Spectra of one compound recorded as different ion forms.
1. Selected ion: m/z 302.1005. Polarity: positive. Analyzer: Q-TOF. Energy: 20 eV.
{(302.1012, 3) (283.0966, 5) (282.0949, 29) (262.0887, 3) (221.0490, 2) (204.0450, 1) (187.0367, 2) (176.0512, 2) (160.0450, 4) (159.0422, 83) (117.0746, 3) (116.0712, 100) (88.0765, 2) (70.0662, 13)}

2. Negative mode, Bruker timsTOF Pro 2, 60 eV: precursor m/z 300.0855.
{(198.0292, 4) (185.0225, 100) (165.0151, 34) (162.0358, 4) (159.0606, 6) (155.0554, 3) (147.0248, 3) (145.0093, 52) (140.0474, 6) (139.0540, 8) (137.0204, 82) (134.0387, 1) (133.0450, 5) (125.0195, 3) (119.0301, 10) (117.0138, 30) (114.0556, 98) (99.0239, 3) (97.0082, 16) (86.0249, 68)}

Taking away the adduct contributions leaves 301.0932 from 302.1005 as [M+H]+, 301.0928 from 300.0855 as [M-H]-.
FORMULA: C14H14F3NO3
FRAGMENTS: from the [M-H]- precursor, 185.0225 C9H4F3O-, 145.0093 C9H2FO-, 137.0204 C8H3F2-, 114.0556 C5H8NO2-, 86.0249 C3H4NO2-
SMILES: O=C(O)CN(C(=O)Cc1ccccc1C(F)(F)F)C1CC1
NAME: 2-{N-cyclopropyl-2-[2-(trifluoromethyl)phenyl]acetamido}acetic acid
